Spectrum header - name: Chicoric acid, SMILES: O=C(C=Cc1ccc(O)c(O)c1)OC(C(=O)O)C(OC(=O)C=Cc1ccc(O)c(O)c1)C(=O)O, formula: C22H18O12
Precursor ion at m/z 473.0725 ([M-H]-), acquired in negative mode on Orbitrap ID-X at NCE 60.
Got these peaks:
	59.014,7 [C2H3O2-]
	72.993,6 [C2HO3-]
	87.008,20 [C3H3O3-]
	103.003,3 [C3H3O4-]
	112.988,2 [C4HO4-]
	134.037,3 [C8H6O2-]
	135.045,100 [C8H7O2-]
	149.009,46 [C4H5O6-]
	161.024,6 [C9H5O3-]
	163.040,4 [C9H7O3-]
	179.035,41 [C9H7O4-]
	191.035,3 [C10H7O4-]
